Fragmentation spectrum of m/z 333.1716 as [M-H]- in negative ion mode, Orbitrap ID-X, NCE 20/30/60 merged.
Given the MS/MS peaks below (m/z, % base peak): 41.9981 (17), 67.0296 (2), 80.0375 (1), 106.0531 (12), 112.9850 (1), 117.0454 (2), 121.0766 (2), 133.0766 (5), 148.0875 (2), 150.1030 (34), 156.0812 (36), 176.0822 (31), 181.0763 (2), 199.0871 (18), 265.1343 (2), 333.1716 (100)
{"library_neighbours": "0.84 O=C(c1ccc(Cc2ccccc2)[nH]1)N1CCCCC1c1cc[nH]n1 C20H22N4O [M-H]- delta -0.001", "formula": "C20H22N4O", "precursor_ion": "C20H21N4O-", "fragments": "199.0871 C12H11N2O-, 176.0822 C9H10N3O-, 156.0812 C11H10N-, 150.1030 C8H12N3-, 41.9981 CNO-", "diagnostic_ions": "41.9981 = cyanate", "rdbe": "12", "smiles": "O=C(c1ccc(Cc2ccccc2)[nH]1)N1CCCCC1c1ncc[nH]1"}
